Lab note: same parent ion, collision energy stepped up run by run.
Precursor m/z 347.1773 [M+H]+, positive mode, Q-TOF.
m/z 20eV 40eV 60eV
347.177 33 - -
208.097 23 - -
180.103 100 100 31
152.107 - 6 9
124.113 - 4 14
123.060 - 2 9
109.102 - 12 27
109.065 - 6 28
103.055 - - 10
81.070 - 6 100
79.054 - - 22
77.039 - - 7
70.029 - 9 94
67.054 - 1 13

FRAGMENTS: 208.097 C11H14NO3+; 124.113 C8H14N+; 109.065 C7H9O+; 103.055 C8H7+; 81.070 C6H9+; 79.054 C6H7+; 70.029 C3H4NO+; 67.054 C5H7+
FORMULA: C19H23FN2O3
NAME: (2S)-2-(1,3-dioxo-octahydro-1H-isoindol-2-yl)-N-[2-(3-fluorophenyl)ethyl]propanamide
SMILES: CC(C(=O)NCCc1cccc(F)c1)N1C(=O)C2CCCCC2C1=O
